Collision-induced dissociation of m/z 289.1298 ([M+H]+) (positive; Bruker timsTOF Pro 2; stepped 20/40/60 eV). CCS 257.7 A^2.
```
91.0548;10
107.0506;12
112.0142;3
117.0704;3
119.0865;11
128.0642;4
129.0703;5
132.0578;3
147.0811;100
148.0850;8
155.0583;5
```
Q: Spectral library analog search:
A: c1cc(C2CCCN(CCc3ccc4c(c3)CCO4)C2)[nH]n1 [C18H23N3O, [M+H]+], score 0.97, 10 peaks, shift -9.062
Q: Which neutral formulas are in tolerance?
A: C14H16N4O3 (+1.0 ppm), C8H18F2N4O5 (-7.0 ppm), C9H22FN2O5P (-8.7 ppm), C9H22F2N4S2 (-10.0 ppm); 29 CHNOPSFCl formulas within 10 ppm
Q: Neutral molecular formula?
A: C14H16N4O3
Q: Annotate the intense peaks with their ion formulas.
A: 155.0583 C5H7N4O2+, 147.0811 C10H11O+, 129.0703 C10H9+, 128.0642 C10H8+, 119.0865 C9H11+, 107.0506 C7H7O+, 91.0548 C7H7+
Q: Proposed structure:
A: C=CCOc1ccc(CN(C)C(=O)c2nc(=O)[nH][nH]2)cc1
Q: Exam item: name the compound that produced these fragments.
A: N-methyl-5-oxo-N-{[4-(prop-2-en-1-yloxy)phenyl]methyl}-2,5-dihydro-1H-1,2,4-triazole-3-carboxamide
